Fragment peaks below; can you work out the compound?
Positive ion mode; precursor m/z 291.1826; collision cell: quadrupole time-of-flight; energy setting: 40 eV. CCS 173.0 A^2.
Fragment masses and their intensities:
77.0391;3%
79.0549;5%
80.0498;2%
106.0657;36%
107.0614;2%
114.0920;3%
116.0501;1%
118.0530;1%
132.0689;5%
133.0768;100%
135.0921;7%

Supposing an [M+H]+ ion, M works out to 291.1826 - 1.0073 = 290.1753 Da.
Even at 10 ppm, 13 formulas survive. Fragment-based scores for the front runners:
C15H22N4O2 +3.6 ppm, 99%
C10H20F2N8 -8.9 ppm, 36%
C8H19FN10O +8.9 ppm, 38%
Fragment-based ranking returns C15H22N4O2; error = +3.6 ppm, RDBE = 7.
Proposed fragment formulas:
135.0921 C8H11N2+, loss of C7H12N2O2
133.0768 C8H9N2+, loss of C7H14N2O2
132.0689 C8H8N2+, loss of C7H15N2O2
106.0657 C7H8N+, loss of C8H15N3O2
79.0549 C6H7+, loss of C9H16N4O2
Portions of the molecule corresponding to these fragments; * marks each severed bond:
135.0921 *Cc1cnc(C2CC2)nc1
133.0768 *Cc1cnc(C2CC2)nc1
132.0689 *Cc1cnc(C2CC2)nc1
Hit: 1-[(2-cyclopropylpyrimidin-5-yl)methyl]-2-(methoxymethyl)pyrrolidine-2-carboxamide, C15H22N4O2, COCC1(C(N)=O)CCCN1Cc1cnc(C2CC2)nc1
